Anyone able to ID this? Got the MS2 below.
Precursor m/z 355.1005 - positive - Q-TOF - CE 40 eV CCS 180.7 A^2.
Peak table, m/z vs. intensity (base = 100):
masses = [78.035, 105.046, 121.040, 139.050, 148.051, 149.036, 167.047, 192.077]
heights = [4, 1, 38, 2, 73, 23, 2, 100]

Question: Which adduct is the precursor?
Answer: [M+H]+
Question: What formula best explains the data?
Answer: C15H13F3N4O3
Question: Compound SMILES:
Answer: NC(=O)c1ccc(C(=O)NCCOc2ccc(C(F)(F)F)cn2)nc1
